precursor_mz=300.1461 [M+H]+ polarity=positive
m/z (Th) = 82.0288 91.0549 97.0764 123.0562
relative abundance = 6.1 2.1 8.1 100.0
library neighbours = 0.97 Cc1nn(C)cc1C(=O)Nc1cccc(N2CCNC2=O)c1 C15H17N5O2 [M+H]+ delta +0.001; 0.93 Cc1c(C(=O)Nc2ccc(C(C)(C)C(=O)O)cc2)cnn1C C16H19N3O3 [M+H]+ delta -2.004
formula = C15H17N5O2
precursor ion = C15H18N5O2+
fragments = 123.0562 C6H7N2O+, 97.0764 C5H9N2+
rdbe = 10
smiles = Cc1c(C(=O)Nc2cccc(N3CCNC3=O)c2)cnn1C
instrument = Bruker timsTOF Pro 2
collision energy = 60 eV
ccs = 166.2
